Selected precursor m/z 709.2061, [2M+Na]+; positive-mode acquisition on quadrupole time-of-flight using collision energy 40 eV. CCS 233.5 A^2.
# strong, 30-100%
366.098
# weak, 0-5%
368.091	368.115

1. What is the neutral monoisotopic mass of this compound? 343.1090
2. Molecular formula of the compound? C15H21NO6S
